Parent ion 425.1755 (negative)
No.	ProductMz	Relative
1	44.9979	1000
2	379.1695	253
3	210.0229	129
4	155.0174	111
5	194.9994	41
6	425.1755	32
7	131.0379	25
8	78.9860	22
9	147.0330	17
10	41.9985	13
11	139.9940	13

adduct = [M+HCOO]-
neutral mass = 380.1770
candidate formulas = C19H28N2O4S (+0.8 ppm), C18H26FN4O2P (-1.2 ppm), C16H29FN2O5S (-2.2 ppm); 40 CHNOPSFCl formulas within 5 ppm
formula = C19H28N2O4S
smiles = CS(=O)(=O)c1ccc(CNC(=O)N2CCC(C3CCOCC3)CC2)cc1
instrument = Orbitrap ID-X, MSn scans merged into one pseudo-MS2
collision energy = stepped or merged NCE 15/20/40/60
